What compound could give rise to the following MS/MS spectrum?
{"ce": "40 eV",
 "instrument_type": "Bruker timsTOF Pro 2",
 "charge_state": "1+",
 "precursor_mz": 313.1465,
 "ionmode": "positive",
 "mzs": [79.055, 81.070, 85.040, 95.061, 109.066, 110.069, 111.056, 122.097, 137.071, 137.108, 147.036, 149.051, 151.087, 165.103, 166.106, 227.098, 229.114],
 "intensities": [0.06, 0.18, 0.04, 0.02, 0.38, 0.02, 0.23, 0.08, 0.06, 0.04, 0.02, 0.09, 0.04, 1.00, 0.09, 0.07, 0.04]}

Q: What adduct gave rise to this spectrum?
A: [M+H]+
Q: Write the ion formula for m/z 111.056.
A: C5H7N2O+
Q: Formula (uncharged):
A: C17H17FN4O
Q: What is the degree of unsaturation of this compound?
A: 11
Q: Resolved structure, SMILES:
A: Cc1nnc(C23CCCC2CN(c2ccc(C#N)cc2F)C3)o1
Q: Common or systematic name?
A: 4-[(3aR,6aR)-3a-(5-methyl-1,3,4-oxadiazol-2-yl)-octahydrocyclopenta[c]pyrrol-2-yl]-3-fluorobenzonitrile
